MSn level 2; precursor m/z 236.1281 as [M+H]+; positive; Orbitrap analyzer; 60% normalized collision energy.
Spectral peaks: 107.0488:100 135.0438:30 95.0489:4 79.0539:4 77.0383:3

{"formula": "C13H17NO3", "smiles": "OC(=O)c1ccc(CN2CCOC(C)C2)cc1"}
